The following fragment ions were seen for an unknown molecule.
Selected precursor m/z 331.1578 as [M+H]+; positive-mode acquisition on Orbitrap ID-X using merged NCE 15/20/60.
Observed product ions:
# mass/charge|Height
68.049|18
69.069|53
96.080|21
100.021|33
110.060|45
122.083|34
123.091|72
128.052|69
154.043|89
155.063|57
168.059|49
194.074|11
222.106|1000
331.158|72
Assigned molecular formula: C17H22N4OS. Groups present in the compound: aniline nitrogen, pyridine, piperidine. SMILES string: Cc1cnccc1OCC1CCN(c2nc(C3CC3)ns2)CC1.
